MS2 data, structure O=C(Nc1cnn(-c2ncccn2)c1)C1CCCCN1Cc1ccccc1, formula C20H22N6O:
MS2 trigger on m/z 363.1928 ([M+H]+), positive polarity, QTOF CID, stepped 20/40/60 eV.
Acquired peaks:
- S (30-100%): 91.055 [C7H7+]; 174.128 [C12H16N+]; 363.194 [C20H23N6O+]
- M (5-30%): 84.081 [C5H10N+]; 252.125
